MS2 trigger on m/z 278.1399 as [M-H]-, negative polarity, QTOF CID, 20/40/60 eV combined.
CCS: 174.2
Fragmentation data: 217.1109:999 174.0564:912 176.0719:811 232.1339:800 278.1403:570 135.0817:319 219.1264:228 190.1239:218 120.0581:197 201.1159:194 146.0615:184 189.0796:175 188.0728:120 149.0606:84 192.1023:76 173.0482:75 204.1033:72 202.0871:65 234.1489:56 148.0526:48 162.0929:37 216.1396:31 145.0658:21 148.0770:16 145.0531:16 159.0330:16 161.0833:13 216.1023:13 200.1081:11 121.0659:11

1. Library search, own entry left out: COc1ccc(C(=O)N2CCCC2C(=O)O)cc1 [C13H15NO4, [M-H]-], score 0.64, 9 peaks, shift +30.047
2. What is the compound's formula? C15H21NO4
3. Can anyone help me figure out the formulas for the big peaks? 232.1339 C14H18NO2-; 219.1264 C13H17NO2-; 217.1109 C13H15NO2-; 190.1239 C12H16NO-; 176.0719 C10H10NO2-; 174.0564 C10H8NO2-; 135.0817 C9H11O-; 120.0581 C8H8O-
4. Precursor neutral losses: CH2O2 (formic acid (or H2O + CO)) to 232.1339
5. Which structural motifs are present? carboxylic acid; amide; methoxy; benzene ring
6. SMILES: CCCN(CC(=O)O)C(=O)c1cc(C)c(OC)c(C)c1
